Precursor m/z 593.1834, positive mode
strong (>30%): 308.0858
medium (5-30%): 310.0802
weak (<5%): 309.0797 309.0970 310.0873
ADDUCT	[2M+Na]+
FORMULA	C12H19N3OS2
PRECURSOR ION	C24H38N6NaO2S4+
FRAGMENTS	308.0858 C12H19N3NaOS2+
INSTRUMENT	Bruker timsTOF Pro 2
COLLISION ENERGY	20 eV
CCS	238.8
